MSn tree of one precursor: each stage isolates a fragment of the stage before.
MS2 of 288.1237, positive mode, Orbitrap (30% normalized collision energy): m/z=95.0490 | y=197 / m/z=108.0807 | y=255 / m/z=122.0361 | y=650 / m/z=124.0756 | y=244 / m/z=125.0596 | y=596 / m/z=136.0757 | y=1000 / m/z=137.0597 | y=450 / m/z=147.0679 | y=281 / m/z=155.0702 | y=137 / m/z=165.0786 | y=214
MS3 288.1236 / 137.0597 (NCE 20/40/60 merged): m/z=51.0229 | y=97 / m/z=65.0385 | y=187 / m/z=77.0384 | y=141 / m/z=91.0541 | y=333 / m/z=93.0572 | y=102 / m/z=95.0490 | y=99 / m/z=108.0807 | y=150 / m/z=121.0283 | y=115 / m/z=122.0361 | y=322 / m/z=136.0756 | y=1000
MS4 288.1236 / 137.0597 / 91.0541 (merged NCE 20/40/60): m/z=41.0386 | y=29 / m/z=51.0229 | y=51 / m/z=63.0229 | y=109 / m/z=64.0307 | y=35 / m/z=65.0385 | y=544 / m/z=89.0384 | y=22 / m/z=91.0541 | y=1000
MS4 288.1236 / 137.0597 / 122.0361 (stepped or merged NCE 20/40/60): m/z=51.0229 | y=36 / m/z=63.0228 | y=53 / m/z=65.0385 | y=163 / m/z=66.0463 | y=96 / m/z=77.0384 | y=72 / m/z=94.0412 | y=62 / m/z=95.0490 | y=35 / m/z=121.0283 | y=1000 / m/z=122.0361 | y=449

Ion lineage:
C16H18NO4+, minus C8H9NO2 gives C8H9O2+, minus CH2O2 gives C7H7+
C16H18NO4+, minus C8H9NO2 gives C8H9O2+, minus CH3 gives C7H6O2+
ADDUCT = [M+H-H2O]+
FORMULA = C16H19NO5
SMILES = O(CC(=O)NCC(C)(O)c1ccco1)c1ccccc1OC
